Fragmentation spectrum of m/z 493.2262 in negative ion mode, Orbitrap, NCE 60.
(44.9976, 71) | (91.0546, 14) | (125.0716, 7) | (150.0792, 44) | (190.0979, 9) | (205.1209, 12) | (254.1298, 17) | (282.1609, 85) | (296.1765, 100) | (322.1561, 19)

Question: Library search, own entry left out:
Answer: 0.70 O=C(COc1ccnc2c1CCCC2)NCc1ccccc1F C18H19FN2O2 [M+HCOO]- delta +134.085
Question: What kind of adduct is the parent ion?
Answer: [M+HCOO]-
Question: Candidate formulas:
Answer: C26H29FN4O2 (+1.2 ppm), C16H30F2N10OS (-2.9 ppm), C14H38ClN8O2PS (+3.4 ppm), C16H35F2N4O6P (+3.9 ppm), C27H38Cl2O (-4.4 ppm); 74 CHNOPSFCl formulas within 5 ppm
Question: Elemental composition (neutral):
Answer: C26H29FN4O2
Question: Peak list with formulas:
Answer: 322.1561 C19H20N3O2-; 296.1765 C18H22N3O-; 282.1609 C17H20N3O-; 254.1298 C15H16N3O-; 150.0792 C8H10N2O-
Question: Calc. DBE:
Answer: 14
Question: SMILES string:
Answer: CC(C)c1nc2c(c(=O)n1CC(=O)NCc1ccc(F)cc1)CCN(Cc1ccccc1)C2
